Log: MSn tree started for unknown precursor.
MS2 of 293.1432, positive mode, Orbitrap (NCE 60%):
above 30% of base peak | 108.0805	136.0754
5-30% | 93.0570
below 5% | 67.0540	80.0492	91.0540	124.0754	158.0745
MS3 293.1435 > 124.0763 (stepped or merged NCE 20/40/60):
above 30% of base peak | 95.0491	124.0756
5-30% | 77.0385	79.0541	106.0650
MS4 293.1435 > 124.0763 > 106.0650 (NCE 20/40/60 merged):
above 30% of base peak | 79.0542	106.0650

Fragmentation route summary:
C14H21N4OS+ -(C7H11N3S)-> C7H10NO+ -(H2O)-> C7H8N+
Precursor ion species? [M+H]+
Based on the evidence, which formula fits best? C14H20N4OS
Identify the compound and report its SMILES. N(Cc1c(C)cc(C)[nH]c1=O)c1nc(C(C)(C)C)ns1
